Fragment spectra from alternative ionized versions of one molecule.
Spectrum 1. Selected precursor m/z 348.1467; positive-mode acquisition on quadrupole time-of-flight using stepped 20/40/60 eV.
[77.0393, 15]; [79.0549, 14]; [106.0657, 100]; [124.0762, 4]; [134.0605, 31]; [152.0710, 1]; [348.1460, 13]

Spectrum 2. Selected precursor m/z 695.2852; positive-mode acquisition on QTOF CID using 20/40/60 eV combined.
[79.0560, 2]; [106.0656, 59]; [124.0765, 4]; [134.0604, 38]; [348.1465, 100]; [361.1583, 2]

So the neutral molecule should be 347.1394 from 348.1467 as [M+H]+; 347.1390 from 695.2852 as [2M+H]+.
Question: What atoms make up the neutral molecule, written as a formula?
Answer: C19H17N5O2
Question: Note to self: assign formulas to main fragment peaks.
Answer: from the [2M+H]+ precursor, 348.1465 C19H18N5O2+, 106.0656 C7H8N+
Question: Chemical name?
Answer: 1-{3-[5-(3,5-dimethylpyridin-2-yl)-1,2,4-oxadiazol-3-yl]phenyl}-5-methyl-2,3-dihydro-1H-imidazol-2-one
Question: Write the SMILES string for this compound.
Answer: Cc1cnc(-c2nc(-c3cccc(-n4c(C)c[nH]c4=O)c3)no2)c(C)c1
